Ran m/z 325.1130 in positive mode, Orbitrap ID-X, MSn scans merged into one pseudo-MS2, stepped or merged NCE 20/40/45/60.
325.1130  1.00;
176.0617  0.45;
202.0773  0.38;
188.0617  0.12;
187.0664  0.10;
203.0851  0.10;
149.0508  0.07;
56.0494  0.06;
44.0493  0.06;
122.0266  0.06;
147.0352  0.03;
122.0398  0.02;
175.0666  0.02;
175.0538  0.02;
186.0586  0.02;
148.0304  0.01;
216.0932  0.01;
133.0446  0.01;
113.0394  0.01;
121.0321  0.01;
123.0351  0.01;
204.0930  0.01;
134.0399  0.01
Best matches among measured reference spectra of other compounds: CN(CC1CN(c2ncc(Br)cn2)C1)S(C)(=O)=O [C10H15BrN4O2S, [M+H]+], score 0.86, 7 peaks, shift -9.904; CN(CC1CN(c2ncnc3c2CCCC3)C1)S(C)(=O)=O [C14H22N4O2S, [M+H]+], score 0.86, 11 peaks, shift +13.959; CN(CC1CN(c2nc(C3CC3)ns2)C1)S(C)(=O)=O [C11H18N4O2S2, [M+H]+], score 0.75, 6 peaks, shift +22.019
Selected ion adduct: [M+H]+
Q: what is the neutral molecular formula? C14H17FN4O2S
What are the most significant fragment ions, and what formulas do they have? 202.0773 C11H9FN3+; 188.0617 C10H7FN3+; 187.0664 C11H8FN2+; 176.0617 C9H7FN3+; 149.0508 C8H6FN2+; 122.0266 C3H8NO2S+; 56.0494 C3H6N+; 44.0493 C2H6N+
How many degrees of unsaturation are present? 8
Assigned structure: CN(CC1CN(c2ncnc3cc(F)ccc23)C1)S(C)(=O)=O
Name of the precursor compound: N-{[1-(7-fluoroquinazolin-4-yl)azetidin-3-yl]methyl}-N-methylmethanesulfonamide
